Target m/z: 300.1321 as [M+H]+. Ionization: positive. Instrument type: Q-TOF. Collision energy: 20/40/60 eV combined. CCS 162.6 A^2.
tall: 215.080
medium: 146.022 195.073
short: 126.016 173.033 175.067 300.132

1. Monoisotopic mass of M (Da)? 299.1245
2. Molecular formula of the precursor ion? C14H17F3N3O+
3. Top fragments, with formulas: 215.080 C10H10F3N2+, 146.022 C6H3F3N+
4. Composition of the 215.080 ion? C10H10F3N2+
5. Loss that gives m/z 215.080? C4H7NO
6. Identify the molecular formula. C14H16F3N3O
7. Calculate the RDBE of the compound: 7
8. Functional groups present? amide, aniline nitrogen, pyridine, pyrrolidine, trifluoromethyl
9. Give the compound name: N-cyclopropyl-1-[6-(trifluoromethyl)pyridin-2-yl]pyrrolidine-2-carboxamide
10. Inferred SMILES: O=C(NC1CC1)C1CCCN1c1cccc(C(F)(F)F)n1
